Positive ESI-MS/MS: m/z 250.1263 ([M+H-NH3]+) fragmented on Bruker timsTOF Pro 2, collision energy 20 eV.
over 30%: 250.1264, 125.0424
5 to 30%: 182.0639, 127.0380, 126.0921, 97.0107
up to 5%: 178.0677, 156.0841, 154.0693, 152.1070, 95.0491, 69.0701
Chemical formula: C14H22N2OS. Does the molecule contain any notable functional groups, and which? amide; primary amine; thiophene. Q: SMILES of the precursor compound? C1CCC1(N)CC(=O)N(C)C(C)Cc1cccs1.
